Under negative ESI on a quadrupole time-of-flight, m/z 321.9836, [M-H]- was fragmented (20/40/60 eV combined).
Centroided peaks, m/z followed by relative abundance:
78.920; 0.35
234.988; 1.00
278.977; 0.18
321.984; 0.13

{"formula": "C12H10BrN3O3", "smiles": "Cn1cc(C(=O)Nc2cccc(Br)c2)c(=O)[nH]c1=O"}
